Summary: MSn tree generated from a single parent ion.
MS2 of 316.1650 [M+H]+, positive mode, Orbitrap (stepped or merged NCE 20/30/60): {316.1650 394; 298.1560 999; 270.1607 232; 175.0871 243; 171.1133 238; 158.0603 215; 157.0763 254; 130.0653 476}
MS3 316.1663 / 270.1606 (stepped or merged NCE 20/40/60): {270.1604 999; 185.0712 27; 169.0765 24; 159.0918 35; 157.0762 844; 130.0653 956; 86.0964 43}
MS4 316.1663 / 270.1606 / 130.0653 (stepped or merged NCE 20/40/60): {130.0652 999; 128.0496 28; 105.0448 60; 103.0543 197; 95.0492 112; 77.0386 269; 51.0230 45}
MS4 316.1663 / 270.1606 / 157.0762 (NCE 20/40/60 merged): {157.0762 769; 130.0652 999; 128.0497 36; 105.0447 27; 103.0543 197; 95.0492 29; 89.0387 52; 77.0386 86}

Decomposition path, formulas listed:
C17H22N3O3+, minus CH2O2 gives C16H20N3O+, minus C7H12N2O gives C9H8N+
C17H22N3O3+, minus CH2O2 gives C16H20N3O+, minus C6H11NO gives C10H9N2+
1. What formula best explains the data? C17H21N3O3
2. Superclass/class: Pyrroloindoles
3. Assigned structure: CC(C)CC1NC(=O)C2CC3(O)c4ccccc4NC3N2C1=O
